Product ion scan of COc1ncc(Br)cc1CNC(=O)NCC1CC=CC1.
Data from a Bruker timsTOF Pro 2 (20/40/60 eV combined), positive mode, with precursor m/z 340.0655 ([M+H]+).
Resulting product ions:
[199.971,100]
[169.961,66]
[216.998,15]
[91.042,13]
[171.976,12]
[90.034,8]
[142.950,6]
[93.058,5]
[187.971,5]
[340.067,5]
CCS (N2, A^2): 173.8
